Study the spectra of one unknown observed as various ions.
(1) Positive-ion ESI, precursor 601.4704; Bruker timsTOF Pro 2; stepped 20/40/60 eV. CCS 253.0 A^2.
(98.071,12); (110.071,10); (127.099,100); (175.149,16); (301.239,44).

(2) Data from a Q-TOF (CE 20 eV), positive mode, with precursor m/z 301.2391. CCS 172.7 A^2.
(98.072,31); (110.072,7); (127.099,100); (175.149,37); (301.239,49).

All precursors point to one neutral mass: 300.2316 from 601.4704 as [2M+H]+, 300.2318 from 301.2391 as [M+H]+.
- Proposed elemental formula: C18H28N4
- Determine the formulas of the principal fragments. from the [M+H]+ precursor, 175.149 C13H19+; 127.099 C5H11N4+; 110.072 C5H8N3+; 98.072 C4H8N3+
- Structure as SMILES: Cc1nnc(CNC(C)(C)c2ccc(C(C)(C)C)cc2)n1C
